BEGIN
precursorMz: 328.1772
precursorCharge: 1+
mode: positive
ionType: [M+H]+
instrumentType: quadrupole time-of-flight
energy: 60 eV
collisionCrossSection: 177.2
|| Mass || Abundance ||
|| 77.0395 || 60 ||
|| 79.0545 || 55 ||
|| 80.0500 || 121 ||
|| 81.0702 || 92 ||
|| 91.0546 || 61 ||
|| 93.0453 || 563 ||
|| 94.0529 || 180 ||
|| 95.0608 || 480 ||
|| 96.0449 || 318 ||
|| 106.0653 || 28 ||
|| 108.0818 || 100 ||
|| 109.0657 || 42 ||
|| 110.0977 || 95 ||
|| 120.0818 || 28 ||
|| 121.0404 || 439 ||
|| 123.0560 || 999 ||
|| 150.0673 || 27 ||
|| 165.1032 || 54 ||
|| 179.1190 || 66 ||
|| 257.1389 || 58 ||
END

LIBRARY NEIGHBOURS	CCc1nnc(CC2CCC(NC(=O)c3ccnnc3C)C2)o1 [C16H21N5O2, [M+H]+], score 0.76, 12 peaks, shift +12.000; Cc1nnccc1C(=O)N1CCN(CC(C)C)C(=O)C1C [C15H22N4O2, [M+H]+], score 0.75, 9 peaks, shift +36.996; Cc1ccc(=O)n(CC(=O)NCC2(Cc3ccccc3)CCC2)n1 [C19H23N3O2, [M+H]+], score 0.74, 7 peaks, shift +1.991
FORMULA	C17H21N5O2
PRECURSOR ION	C17H22N5O2+
FRAGMENTS	123.0560 C6H7N2O+; 121.0404 C6H5N2O+; 110.0977 C7H12N+; 108.0818 C7H10N+; 95.0608 C5H7N2+; 94.0529 C5H6N2+; 93.0453 C5H5N2+; 81.0702 C6H9+
NAME	4-[(3aR,6aR)-3a-(5-ethyl-1,3,4-oxadiazol-2-yl)-octahydrocyclopenta[c]pyrrole-2-carbonyl]-3-methylpyridazine
SMILES	CCc1nnc(C23CCCC2CN(C(=O)c2ccnnc2C)C3)o1
